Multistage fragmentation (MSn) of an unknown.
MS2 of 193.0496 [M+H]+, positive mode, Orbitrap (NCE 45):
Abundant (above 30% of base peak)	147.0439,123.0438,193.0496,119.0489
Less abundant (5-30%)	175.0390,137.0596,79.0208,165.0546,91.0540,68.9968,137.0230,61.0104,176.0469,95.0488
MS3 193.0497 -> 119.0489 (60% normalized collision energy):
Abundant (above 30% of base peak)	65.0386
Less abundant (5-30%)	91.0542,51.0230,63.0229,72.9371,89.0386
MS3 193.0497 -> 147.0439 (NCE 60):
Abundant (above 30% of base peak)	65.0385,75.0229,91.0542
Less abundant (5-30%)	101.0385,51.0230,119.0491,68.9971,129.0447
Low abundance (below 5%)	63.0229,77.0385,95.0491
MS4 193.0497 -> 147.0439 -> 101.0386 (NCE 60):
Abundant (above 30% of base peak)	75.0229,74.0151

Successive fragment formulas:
C10H9O4+ -(CH2O2)-> C9H7O2+ -(CH2O2)-> C8H5+
FORMULA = C10H8O4
SMILES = c1c(O)cc2cc(O)cc(O)c2c1O
NAME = 1,3,6,8-Tetrahydroxynaphthalene
